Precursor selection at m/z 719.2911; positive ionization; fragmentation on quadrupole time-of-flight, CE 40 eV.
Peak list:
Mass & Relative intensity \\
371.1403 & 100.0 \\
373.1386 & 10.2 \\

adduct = [2M+Na]+
formula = C18H24N2O3S
fragments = 371.1403 C18H24N2NaO3S+
